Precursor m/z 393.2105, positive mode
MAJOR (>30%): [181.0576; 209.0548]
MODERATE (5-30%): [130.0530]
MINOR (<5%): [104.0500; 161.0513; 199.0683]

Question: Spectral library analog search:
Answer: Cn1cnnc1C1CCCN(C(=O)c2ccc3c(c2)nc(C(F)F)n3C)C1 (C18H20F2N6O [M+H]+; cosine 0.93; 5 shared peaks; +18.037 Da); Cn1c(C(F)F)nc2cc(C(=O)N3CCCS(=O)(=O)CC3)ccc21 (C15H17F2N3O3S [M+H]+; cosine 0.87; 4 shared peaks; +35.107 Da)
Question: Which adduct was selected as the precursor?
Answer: [M+H]+
Question: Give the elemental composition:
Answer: C20H26F2N4O2
Question: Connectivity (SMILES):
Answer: c1(C(F)F)nc2cc(C(=O)N3CCC(N4CCOC(C)C4)CC3)ccc2n1C
Question: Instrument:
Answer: Bruker timsTOF Pro 2
Question: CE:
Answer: 60 eV
Question: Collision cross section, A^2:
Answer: 193.2
